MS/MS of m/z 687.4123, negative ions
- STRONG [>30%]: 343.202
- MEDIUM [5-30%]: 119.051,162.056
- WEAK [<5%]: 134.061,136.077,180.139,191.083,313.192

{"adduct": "[2M-H]-", "neutral_mass": "344.2100", "formula": "C20H28N2O3", "fragments": "343.202 C20H27N2O3-; 191.083 C10H11N2O2-; 162.056 C9H8NO2-; 119.051 C8H7O-", "rdbe": "8", "smiles": "CC(NC(=O)N1CC2(CCC2)C1C1CCOCC1)c1cccc(O)c1", "instrument": "Bruker timsTOF Pro 2", "collision_energy": "60 eV", "ccs": "254.1"}
